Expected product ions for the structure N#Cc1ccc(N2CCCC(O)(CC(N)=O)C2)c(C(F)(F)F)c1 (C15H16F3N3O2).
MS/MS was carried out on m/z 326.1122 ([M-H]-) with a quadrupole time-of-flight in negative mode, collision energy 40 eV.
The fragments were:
96.044 (3) C5H6NO-;
130.013 (3);
150.016 (6) C8H2F2N-;
150.019 (13);
152.049 (4) C11H6N-;
170.022 (100) C8H3F3N-;
179.061 (12) C12H7N2-;
207.056 (25)
